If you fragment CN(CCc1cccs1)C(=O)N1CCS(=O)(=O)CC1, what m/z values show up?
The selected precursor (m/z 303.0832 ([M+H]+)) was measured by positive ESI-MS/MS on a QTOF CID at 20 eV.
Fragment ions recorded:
(168.048, 1000) C8H10NOS+;
(111.026, 451) C6H7S+;
(205.065, 159) C7H13N2O3S+;
(162.023, 156) C5H8NO3S+;
(170.050, 36) C7H10N2OS+;
(303.084, 28) C12H19N2O3S2+;
(170.043, 24)
CCS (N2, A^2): 162.4
